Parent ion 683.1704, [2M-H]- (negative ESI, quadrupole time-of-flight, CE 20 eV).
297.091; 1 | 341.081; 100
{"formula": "C14H18N2O6S", "groups": "carboxylic acid; sulfonamide; pyridine; morpholine", "smiles": "O=C(O)c1ccc(S(=O)(=O)N2CCOC3(CCOCC3)C2)cn1"}
